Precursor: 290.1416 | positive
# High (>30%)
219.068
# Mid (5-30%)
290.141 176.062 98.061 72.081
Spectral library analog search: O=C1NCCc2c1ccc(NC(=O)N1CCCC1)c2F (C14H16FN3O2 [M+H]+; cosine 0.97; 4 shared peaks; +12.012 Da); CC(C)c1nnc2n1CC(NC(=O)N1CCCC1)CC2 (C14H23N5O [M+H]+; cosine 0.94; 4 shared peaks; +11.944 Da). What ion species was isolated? [M+H]+. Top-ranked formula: C14H16FN5O. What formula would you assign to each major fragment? 219.068 C10H8FN4O+, 98.061 C5H8NO+, 72.081 C4H10N+. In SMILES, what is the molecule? O=C(NCc1nc(-c2ccc(F)cc2)n[nH]1)N1CCCC1. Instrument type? Bruker timsTOF Pro 2. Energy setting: 20 eV. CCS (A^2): 168.4.
